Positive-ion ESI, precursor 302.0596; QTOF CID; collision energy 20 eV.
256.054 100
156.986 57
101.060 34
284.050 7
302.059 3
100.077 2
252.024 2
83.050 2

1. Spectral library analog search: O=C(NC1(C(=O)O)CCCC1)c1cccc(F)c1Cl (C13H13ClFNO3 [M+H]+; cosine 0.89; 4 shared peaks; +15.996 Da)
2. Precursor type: [M+H]+
3. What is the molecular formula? C13H13ClFNO4
4. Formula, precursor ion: C13H14ClFNO4+
5. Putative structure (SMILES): COC1CC(NC(=O)c2cc(Cl)ccc2F)(C(=O)O)C1
